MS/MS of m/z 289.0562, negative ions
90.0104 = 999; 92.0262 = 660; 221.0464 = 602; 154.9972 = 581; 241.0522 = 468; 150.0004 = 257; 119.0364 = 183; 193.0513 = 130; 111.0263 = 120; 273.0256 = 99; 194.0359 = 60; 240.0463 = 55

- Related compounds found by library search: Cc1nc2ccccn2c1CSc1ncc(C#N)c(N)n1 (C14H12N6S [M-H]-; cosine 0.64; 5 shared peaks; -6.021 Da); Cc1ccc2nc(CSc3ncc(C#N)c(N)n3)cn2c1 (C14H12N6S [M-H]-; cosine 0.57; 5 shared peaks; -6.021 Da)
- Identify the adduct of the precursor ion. [M-H]-
- Calculate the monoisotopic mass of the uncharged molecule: 290.0638
- what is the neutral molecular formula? C13H11FN4OS
- Major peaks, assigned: 273.0256 C12H6FN4OS-; 154.9972 C7H4FOS-; 119.0364 C5H3N4-
- Does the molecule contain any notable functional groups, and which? methoxy, nitrile, thioether, benzene ring, pyrimidine, aryl fluoride
- Any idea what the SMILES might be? COc1ccc(CSc2ncc(C#N)c(N)n2)cc1F
- What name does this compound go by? 4-amino-2-{[(3-fluoro-4-methoxyphenyl)methyl]sulfanyl}pyrimidine-5-carbonitrile
- Instrument: Bruker timsTOF Pro 2
- Collision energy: 40 eV
- CCS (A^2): 167.2
